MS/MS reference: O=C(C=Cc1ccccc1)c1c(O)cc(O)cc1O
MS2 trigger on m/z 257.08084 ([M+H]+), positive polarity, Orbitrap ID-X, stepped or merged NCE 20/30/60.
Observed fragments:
TALL: 103.05402 131.04891 153.01800 257.08090
MEDIUM: 67.01763
